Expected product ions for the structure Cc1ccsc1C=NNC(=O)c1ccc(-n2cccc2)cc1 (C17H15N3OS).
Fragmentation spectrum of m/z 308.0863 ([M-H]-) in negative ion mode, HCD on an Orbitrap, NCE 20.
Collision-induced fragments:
{41.998, 0.03}; {185.072, 0.07}; {280.081, 0.10}; {308.087, 1.00}
